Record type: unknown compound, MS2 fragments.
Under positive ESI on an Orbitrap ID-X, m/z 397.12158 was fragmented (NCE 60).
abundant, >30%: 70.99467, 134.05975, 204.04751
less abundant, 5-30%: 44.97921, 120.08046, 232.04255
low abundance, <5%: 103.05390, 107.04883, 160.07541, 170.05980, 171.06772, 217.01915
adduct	[M+H]+
neutral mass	396.1144
precursor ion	C21H21N2O4S+
diagnostic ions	120.08046 = phenylalanine immonium
formula	C21H20N2O4S
rdbe	13
groups	carboxylic acid; amide; methoxy; benzene ring; thiazole
smiles	COc1ccccc1-c1nc(CC(=O)NC(Cc2ccccc2)C(=O)O)cs1
